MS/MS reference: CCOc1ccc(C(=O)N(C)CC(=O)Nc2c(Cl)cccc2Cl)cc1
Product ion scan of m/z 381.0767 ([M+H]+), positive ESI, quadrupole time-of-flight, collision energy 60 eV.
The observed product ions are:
121.0292 100 C7H5O2+
225.0867 14
284.0926 13
Ion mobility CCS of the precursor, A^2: 272.1
